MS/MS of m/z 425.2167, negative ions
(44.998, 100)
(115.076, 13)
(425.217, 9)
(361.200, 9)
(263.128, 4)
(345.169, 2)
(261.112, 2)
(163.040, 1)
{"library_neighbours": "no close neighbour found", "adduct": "[M+HCOO]-", "formula": "C21H32O6", "precursor_ion": "C22H33O8-", "fragments": "361.200 C21H29O5-, 263.128 C15H19O4-, 115.076 C6H11O2-, 44.998 CHO2-", "groups": "ester, lactone, alcohol", "smiles": "CCCCCC(=O)OC1C=C2C(=O)OCC2(O)C2(C)CCC(O)C(C)(C)C12", "instrument": "Orbitrap ID-X, MSn scans merged into one pseudo-MS2", "collision_energy": "NCE 20/30/40/60 merged"}
